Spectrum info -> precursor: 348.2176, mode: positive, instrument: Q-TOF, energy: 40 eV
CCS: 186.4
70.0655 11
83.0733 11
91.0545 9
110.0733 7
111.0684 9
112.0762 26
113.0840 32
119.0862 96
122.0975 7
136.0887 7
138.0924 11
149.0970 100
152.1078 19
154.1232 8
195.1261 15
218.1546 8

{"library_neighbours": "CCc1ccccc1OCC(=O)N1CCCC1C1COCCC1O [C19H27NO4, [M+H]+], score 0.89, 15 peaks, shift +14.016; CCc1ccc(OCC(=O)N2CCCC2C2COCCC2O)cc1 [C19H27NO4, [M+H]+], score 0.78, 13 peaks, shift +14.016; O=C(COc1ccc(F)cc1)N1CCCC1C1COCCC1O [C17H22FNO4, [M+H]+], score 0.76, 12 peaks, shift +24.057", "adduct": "[M+H]+", "candidate_formulas": "C17H30FNO5 (-1.4 ppm), C20H29NO4 (+1.9 ppm), C18H31F2NOS (+2.5 ppm), C10H27F2N7O4 (+3.1 ppm), C11H28F3N7S (+7.0 ppm); 22 CHNOPSFCl formulas within 10 ppm", "formula": "C20H29NO4", "fragments": "195.1261 C11H17NO2+; 152.1078 C9H14NO+; 149.0970 C10H13O+; 138.0924 C8H12NO+; 119.0862 C9H11+; 113.0840 C6H11NO+; 112.0762 C6H10NO+; 83.0733 C5H9N+", "smiles": "Cc1cc(C)c(OCC(=O)N2CCCC2C2COCCC2O)c(C)c1"}
